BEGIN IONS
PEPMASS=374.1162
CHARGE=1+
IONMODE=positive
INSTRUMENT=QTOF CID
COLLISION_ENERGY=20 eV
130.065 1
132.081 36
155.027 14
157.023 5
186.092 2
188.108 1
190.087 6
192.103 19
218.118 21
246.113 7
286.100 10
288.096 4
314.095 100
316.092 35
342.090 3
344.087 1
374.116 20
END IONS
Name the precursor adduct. [M+H]+
Neutral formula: C20H20ClNO4
Neutral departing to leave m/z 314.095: C2H4O2
SMILES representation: COC(=O)C1c2ccccc2CCN1C(=O)C(C)Oc1ccccc1Cl
